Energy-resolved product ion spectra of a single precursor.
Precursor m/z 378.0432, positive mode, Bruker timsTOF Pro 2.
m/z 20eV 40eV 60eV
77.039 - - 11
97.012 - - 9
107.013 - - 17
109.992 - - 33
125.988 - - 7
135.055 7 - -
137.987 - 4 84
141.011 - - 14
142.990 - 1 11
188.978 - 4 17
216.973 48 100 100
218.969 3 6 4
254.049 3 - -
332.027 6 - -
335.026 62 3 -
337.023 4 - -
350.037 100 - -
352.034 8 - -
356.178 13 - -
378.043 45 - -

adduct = [M+H]+
fragments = 216.973 C8H6ClO3S+, 188.978 C7H6ClO2S+, 141.011 C7H6ClO+, 77.039 C6H5+
formula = C15H12ClN5O3S
smiles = CS(=O)(=O)c1ccc(Cl)c(C(=O)Nc2cccc(-c3nnn[nH]3)c2)c1
